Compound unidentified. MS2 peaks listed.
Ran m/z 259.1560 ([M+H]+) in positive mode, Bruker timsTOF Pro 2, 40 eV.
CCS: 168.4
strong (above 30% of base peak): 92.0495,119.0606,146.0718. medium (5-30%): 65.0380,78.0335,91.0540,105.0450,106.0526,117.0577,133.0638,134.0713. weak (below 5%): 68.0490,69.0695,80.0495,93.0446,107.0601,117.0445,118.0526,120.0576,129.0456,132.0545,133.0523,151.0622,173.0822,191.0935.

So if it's [M+H]+, the molecule itself is 259.1560 - 1.0073 = 258.1487 Da.
formula_candidates=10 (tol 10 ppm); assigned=C14H18N4O; error=+2.6 ppm; rdbe=8
Consistent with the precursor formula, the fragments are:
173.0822 C9H9N4+, loss of C5H10O
146.0718 C8H8N3+, loss of C6H11NO
134.0713 C7H8N3+, loss of C7H11NO
93.0446 C5H5N2+, loss of C9H14N2O
92.0495 C6H6N+, loss of C8H13N3O
78.0335 C5H4N+, loss of C9H15N3O
65.0380 C5H5+, loss of C9H14N4O
Best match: O=C(Cn1cc(-n2cccc2)cn1)NCC1CCC1 [C14H18N4O]
